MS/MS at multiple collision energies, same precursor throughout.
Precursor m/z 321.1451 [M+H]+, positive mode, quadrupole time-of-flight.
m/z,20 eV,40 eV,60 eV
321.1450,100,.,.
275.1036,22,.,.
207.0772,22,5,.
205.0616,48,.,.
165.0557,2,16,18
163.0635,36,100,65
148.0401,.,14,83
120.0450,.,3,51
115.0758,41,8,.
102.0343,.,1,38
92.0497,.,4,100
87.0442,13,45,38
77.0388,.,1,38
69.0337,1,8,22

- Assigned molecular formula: C16H20N2O5
- Best-matching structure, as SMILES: CCOC1(c2nnc(-c3ccc(OC)c(OC)c3)o2)CCOC1
- What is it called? 2-(3,4-dimethoxyphenyl)-5-(3-ethoxyoxolan-3-yl)-1,3,4-oxadiazole
